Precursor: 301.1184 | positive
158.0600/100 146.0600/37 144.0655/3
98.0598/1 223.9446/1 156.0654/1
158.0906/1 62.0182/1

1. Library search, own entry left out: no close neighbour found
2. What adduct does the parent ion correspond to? [M+H]+
3. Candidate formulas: C16H16N2O4 (+0.4 ppm), C11H19F3N2O2S (-2.7 ppm), C11H17ClN6O2 (+3.2 ppm); 22 CHNOPSFCl formulas within 5 ppm
4. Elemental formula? C16H16N2O4
5. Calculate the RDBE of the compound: 10
6. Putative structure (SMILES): O=C(O)C1CCC1C(=O)NCc1c[nH]c(=O)c2ccccc12
7. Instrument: Orbitrap ID-X
8. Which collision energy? NCE 20
